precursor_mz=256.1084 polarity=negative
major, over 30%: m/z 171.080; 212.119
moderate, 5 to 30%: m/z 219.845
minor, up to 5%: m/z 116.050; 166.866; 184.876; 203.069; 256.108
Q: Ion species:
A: [M-H]-
Q: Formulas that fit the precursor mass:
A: C11H19ClF3N (-0.5 ppm), C14H15N3O2 (-2.9 ppm), C7H12FN9O (+3.1 ppm), C7H20FN5S2 (+4.9 ppm); 7 CHNOPSFCl formulas within 5 ppm
Q: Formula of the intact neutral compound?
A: C14H15N3O2
Q: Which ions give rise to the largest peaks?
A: 212.119 C13H14N3-, 171.080 C10H9N3-
Q: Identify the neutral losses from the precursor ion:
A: CO2 (carbon dioxide) to 212.119
Q: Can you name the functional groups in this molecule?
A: carboxylic acid, benzene ring
Q: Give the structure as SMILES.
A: Cc1cccc(-c2nnc3n2CC(C(=O)O)CC3)c1
Q: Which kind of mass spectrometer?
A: Orbitrap ID-X, MSn scans merged into one pseudo-MS2
Q: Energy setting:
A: NCE 20/30/40/60 merged
